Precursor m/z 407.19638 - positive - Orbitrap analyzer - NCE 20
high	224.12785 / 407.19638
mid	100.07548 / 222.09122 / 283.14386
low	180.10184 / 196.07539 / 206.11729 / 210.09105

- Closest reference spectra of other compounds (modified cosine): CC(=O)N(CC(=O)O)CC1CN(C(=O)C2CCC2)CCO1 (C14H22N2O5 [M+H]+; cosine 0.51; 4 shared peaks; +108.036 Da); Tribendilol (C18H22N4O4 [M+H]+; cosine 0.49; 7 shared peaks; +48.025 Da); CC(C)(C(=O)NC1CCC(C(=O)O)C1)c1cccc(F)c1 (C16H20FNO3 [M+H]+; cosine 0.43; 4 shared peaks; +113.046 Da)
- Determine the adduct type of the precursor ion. [M+H]+
- Predicted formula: C24H26N2O4
- Sum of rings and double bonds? 13
- Molecule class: Indoles and derivatives / Carbazoles
- 2D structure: COc1ccccc1OCCNCC(O)COc1cccc2[nH]c3ccccc3c12
- Identify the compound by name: carvedilol
